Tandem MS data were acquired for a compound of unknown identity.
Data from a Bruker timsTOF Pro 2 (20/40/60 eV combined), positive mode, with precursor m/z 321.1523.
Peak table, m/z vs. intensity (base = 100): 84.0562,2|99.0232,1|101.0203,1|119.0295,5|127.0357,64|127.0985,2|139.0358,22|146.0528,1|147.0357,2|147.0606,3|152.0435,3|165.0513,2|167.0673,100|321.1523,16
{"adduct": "[M+H]+", "formula": "C16H18F2N4O", "smiles": "CN(Cc1ncnn1C)C(=O)C1(c2ccc(F)cc2F)CCC1", "name": "1-(2,4-difluorophenyl)-N-methyl-N-[(1-methyl-1H-1,2,4-triazol-5-yl)methyl]cyclobutane-1-carboxamide"}
